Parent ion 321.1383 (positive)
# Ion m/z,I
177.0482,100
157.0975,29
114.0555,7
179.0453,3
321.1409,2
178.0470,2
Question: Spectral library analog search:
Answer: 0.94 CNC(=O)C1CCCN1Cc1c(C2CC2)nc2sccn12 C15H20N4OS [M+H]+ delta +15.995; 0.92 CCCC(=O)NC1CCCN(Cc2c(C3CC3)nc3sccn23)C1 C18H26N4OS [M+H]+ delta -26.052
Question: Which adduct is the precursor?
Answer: [M+H]+
Question: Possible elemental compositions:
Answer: C13H14F2N8 (+0.2 ppm), C15H20N4O2S (+1.0 ppm), C7H16F4N8O2 (-6.9 ppm); 48 CHNOPSFCl formulas within 10 ppm
Question: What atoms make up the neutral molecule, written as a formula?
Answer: C15H20N4O2S
Question: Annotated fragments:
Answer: 177.0482 C9H9N2S+, 157.0975 C7H13N2O2+, 114.0555 C5H8NO2+
Question: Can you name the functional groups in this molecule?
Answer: tertiary amine, carbamate, imidazole, thiazole
Question: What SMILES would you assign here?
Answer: CN(CCN1CCOC1=O)Cc1c(C2CC2)nc2sccn12
Question: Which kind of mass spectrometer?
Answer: Bruker timsTOF Pro 2
Question: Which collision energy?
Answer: 20 eV
Question: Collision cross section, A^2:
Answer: 166.9
